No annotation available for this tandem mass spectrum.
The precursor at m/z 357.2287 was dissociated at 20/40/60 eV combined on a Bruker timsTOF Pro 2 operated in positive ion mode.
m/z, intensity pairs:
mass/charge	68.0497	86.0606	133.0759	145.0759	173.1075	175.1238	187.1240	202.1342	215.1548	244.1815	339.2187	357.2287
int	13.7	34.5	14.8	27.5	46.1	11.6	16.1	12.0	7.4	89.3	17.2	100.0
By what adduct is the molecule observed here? [M+H]+
Deduce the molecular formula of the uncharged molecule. C20H28N4O2
Q: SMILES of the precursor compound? OC1CNC(C(=O)N2CCCC(c3nc4ccccc4n3C(C)C)C2)C1
